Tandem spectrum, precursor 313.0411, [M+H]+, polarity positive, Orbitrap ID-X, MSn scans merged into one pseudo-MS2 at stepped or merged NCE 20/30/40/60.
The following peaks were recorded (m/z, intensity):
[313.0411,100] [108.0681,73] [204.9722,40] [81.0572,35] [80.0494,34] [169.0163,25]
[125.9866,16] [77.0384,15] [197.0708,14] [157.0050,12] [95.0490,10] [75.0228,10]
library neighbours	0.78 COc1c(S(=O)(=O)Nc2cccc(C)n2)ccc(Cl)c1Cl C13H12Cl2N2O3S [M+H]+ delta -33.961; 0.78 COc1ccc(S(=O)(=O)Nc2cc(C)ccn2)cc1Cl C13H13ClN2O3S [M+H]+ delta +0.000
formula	C13H13ClN2O3S
precursor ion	C13H14ClN2O3S+
fragments	204.9722 C7H6ClO3S+; 108.0681 C6H8N2+; 80.0494 C5H6N+
name	4-chloro-3-methoxy-N-(6-methyl-2-pyridinyl)benzenesulfonamide
smiles	COc1cc(S(=O)(=O)Nc2cccc(C)n2)ccc1Cl
